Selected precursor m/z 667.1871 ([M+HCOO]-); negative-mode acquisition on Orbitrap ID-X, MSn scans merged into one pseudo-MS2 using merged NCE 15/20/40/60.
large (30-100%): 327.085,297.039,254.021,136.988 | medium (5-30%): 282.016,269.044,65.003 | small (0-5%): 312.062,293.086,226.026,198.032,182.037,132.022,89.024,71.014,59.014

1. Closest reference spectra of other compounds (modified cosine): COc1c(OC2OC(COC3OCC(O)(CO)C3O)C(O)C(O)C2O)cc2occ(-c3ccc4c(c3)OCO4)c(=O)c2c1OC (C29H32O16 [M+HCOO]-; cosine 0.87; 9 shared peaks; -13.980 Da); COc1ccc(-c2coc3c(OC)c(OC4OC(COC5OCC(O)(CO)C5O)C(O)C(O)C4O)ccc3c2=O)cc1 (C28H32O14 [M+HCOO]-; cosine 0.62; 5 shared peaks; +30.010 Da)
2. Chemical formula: C29H34O15
3. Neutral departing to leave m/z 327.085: C12H20O11
4. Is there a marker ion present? 59.014 = acetate or sugar cross-ring ion
5. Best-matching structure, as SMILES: OCC1OC(Oc2cc(OC)c(OC)c3occ(-c4ccc(OC)cc4)c(=O)c23)C(OC2OCC(O)C(O)C2O)C(O)C1O
